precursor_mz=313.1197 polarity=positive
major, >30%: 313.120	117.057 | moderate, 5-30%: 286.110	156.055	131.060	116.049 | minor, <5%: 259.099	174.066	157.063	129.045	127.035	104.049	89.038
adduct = [M+H]+
formula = C18H12N6
smiles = c1cncc(-c2ccnc3nc(-c4c[nH]c5ccccc45)nn23)c1
name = 2-(1H-indol-3-yl)-7-(pyridin-3-yl)[1,2,4]triazolo[1,5-a]pyrimidine
instrument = Orbitrap ID-X
collision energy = stepped or merged NCE 20/60
